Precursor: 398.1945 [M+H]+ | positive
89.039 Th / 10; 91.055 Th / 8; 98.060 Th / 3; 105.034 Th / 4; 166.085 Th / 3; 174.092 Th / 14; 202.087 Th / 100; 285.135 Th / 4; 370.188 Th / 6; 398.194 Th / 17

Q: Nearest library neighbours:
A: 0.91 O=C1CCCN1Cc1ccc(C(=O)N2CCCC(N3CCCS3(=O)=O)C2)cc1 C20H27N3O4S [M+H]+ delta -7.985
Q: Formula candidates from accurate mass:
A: C12H29ClN9O2P (+0.5 ppm), C19H23N7O3 (+2.5 ppm), C14H32ClN7S2 (+5.8 ppm), C18H30F3NO3S (-6.6 ppm), C24H23N5O (-7.6 ppm); 73 CHNOPSFCl formulas within 10 ppm
Q: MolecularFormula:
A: C19H23N7O3
Q: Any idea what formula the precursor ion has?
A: C19H24N7O3+
Q: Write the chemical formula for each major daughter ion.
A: 202.087 C12H12NO2+; 174.092 C11H12NO+; 105.034 C7H5O+; 91.055 C7H7+; 89.039 C7H5+
Q: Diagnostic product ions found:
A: 105.034 = benzoyl, 91.055 = benzyl/tropylium
Q: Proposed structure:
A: O=C(Cn1cnnn1)N1CCN(C(=O)c2ccc(CN3CCCC3=O)cc2)CC1
Q: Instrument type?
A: Bruker timsTOF Pro 2
Q: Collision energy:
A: 20/40/60 eV combined
Q: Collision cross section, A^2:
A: 182.5
